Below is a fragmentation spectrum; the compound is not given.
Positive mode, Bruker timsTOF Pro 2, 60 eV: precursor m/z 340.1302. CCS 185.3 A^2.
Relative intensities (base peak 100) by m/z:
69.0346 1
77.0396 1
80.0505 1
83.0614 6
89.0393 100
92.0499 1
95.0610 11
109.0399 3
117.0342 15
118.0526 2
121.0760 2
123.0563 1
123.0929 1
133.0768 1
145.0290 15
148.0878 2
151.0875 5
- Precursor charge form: [M+H]+
- State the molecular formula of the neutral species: C18H17N3O4
- Structure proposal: Cn1nccc1C1OCCC1NC(=O)c1cc2ccccc2c(=O)o1
